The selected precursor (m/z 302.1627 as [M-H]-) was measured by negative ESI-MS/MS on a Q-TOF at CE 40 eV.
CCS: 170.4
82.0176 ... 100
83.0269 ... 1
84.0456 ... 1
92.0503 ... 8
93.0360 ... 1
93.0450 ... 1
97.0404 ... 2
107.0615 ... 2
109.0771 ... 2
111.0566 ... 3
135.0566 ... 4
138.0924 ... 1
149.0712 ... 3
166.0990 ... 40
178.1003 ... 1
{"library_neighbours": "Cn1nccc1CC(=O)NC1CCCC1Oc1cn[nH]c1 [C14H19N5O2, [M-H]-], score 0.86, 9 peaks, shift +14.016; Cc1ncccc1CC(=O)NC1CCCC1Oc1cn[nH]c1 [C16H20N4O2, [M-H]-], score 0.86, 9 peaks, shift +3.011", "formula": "C15H21N5O2", "fragments": "166.0990 C8H12N3O-, 149.0712 C8H9N2O-, 135.0566 C7H7N2O-, 92.0503 C6H6N-", "groups": "amide, pyrazole", "smiles": "Cc1c(CC(=O)NC2CCCC2Oc2cn[nH]c2)cnn1C"}
